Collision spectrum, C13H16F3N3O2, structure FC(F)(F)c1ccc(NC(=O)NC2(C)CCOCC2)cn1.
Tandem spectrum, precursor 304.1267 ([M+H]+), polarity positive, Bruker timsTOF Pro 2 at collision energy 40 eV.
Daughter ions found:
strong (>30%): 143.0422 163.0484 169.0216
medium (5-30%): 189.0277
CCS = 171.3
